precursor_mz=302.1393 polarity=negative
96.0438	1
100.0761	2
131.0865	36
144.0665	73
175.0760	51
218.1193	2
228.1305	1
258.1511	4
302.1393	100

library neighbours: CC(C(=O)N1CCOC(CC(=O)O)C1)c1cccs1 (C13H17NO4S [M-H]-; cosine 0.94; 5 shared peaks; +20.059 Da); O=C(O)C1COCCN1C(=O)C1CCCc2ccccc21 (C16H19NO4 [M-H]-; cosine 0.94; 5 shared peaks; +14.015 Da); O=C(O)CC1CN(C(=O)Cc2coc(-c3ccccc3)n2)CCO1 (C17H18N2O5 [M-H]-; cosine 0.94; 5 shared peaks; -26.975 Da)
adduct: [M-H]-
neutral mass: 303.1471
candidate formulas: C17H21NO4 (-1.6 ppm), C10H18FN7O3 (+3.5 ppm), C15H26FNS2 (-8.2 ppm), C15H18FN5O (-9.8 ppm); 24 CHNOPSFCl formulas within 10 ppm
formula: C17H21NO4
groups: carboxylic acid, amide, benzene ring, morpholine
smiles: O=C(O)CC1CN(C(=O)C2CCCc3ccccc32)CCO1
instrument: Bruker timsTOF Pro 2
collision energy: 20 eV
ccs: 182.7
